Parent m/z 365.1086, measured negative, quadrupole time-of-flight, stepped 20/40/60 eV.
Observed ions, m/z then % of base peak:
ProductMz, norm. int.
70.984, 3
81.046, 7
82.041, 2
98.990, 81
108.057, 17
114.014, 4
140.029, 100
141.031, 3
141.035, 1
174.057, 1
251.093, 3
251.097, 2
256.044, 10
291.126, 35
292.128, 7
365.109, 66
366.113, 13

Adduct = [M-H]-
Candidate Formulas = C14H21F2N2O5P (+0.7 ppm), C19H18N4O2S (+2.3 ppm), C9H19F4N6O3P (-9.2 ppm); 122 CHNOPSFCl formulas within 10 ppm
Formula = C19H18N4O2S
Fragments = 256.044 C14H10NO2S-; 140.029 C5H6N3S-; 114.014 C3H4N3S-; 108.057 C5H6N3-; 70.984 C2HNS-
Smiles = O=C(CSc1nncn1C1CC1)Nc1ccc(Oc2ccccc2)cc1
